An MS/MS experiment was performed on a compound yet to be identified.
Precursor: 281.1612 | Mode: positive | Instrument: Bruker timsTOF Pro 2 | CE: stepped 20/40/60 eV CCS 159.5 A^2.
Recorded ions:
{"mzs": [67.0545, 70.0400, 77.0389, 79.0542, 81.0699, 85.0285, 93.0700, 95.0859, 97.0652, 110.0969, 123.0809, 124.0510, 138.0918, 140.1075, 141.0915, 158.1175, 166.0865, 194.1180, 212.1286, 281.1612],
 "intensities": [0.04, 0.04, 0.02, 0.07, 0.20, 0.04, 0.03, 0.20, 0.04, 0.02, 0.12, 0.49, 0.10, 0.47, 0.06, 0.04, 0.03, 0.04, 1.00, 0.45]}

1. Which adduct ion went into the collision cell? [M+H]+
2. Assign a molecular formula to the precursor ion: C13H21N4O3+
3. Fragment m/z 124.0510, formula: C5H6N3O+
4. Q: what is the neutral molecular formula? C13H20N4O3
5. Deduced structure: O=C(O)CCC1CCCCN1C(=O)CCn1cncn1
